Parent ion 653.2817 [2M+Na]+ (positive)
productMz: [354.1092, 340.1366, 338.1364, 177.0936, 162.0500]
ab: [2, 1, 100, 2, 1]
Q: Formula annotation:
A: C18H21NO4
Q: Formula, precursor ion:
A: C36H42N2NaO8+
Q: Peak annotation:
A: 338.1364 C18H21NNaO4+
Q: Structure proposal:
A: CC(C)(NC(=O)CCc1ccco1)c1ccc2c(c1)OCCO2
Q: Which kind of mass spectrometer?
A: Bruker timsTOF Pro 2
Q: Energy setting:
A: 20/40/60 eV combined
Q: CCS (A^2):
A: 236.4
